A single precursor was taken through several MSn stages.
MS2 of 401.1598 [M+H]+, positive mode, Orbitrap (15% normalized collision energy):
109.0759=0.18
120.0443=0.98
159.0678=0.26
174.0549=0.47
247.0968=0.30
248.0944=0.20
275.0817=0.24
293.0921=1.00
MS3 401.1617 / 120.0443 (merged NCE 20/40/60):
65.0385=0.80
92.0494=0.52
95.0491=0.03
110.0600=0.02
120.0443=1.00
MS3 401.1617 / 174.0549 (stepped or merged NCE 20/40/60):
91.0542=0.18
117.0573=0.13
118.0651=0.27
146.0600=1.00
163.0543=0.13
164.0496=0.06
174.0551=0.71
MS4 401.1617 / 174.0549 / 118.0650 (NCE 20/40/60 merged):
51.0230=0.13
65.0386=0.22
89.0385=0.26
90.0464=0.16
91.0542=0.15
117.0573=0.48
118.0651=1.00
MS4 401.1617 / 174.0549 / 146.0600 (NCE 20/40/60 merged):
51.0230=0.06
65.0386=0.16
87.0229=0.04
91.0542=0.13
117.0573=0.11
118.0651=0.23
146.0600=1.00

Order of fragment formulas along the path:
C23H21N4O3+, minus C16H15N3O2 gives C7H6NO+
- Which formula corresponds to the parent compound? C23H20N4O3
- Annotated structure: Cc1ccnc(NC(c2ccccc2[N+](=O)[O-])c2ccc3ccc(C)nc3c2O)c1
- Which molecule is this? BoNT-IN-1
